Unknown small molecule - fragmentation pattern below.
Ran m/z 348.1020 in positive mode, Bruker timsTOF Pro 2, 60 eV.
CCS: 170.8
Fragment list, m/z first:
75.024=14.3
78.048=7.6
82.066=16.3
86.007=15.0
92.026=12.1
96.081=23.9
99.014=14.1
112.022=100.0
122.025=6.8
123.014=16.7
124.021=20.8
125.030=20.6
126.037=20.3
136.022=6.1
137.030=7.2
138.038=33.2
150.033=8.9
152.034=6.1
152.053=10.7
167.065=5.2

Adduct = [M+H]+
Formula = C16H17N3O4S
Smiles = O=C(COc1ccc([N+](=O)[O-])cc1)N1CCC(c2nccs2)CC1
Name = 2-(4-nitrophenoxy)-1-[4-(1,3-thiazol-2-yl)piperidin-1-yl]ethan-1-one
